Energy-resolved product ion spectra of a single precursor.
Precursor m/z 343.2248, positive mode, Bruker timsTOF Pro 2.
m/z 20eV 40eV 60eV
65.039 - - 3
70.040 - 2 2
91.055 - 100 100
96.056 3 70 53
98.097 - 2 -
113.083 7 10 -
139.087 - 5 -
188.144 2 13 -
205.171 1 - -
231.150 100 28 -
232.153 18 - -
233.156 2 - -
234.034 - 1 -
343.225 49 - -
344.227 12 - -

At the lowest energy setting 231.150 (C14H19N2O+) is the base peak; at the highest, 91.055 (C7H7+) is.
Adduct	[M+H]+
Fragments	231.150 C14H19N2O+; 188.144 C13H18N+; 113.083 C4H9N4+; 96.056 C4H6N3+; 91.055 C7H7+
Formula	C18H26N6O
Smiles	CC(NC(=O)NCC1CCN(Cc2ccccc2)CC1)c1nc[nH]n1
Name	1-[(1-benzylpiperidin-4-yl)methyl]-3-[1-(1H-1,2,4-triazol-3-yl)ethyl]urea
